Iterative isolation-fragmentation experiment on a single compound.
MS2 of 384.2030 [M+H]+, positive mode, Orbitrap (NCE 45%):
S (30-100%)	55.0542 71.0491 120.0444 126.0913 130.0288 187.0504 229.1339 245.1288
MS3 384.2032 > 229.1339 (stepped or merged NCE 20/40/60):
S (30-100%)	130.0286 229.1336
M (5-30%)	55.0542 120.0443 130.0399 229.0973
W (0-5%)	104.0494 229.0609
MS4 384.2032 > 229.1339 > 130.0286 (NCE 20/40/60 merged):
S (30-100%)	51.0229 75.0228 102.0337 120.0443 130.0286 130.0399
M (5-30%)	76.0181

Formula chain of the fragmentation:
C20H26N5O3+ -(C6H9N3O2)-> C14H17N2O+ -(C6H13N)-> C8H4NO+
{"formula": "C20H25N5O3", "smiles": "O=C(Nc1ccc(C(=O)N2CCCCCC2)cc1)c1cn(C2CCOC2)nn1"}
